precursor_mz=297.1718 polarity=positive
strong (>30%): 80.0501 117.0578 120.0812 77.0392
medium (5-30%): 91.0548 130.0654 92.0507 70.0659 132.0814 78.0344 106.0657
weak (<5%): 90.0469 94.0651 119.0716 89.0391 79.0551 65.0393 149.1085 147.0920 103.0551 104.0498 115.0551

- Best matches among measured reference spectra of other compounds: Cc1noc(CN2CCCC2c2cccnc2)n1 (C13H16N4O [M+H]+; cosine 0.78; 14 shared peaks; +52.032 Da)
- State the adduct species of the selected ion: [M+H]+
- From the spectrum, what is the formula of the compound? C17H20N4O
- Major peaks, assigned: 120.0812 C8H10N+, 117.0578 C8H7N+, 80.0501 C5H6N+
- Which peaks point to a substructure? 70.0659 = pyrrolinium (proline/pyrrolidine immonium)
- Present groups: amide, pyridine, pyrrolidine, alkyne
- Best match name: 3-[3-(but-3-yn-1-yl)-3H-diazirin-3-yl]-1-[2-(pyridin-2-yl)pyrrolidin-1-yl]propan-1-one
- Structure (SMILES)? C#CCCC1(CCC(=O)N2CCCC2c2ccccn2)N=N1
- Instrument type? Bruker timsTOF Pro 2
- Energy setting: 60 eV
- CCS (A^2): 166.6
